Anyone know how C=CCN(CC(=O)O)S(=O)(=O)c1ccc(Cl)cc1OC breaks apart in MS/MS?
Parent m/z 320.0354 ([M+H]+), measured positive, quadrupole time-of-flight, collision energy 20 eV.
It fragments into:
{143.026, 5} C7H8ClO+, {150.022, 3} C4H8NO3S+, {157.006, 5}, {182.050, 3}, {183.059, 2}, {204.973, 100} C7H6ClO3S+, {233.999, 8} C8H9ClNO3S+, {245.002, 4} C10H10ClO3S+, {274.030, 40} C11H13ClNO3S+, {292.041, 2} C11H15ClNO4S+
Ion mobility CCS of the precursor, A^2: 185.9
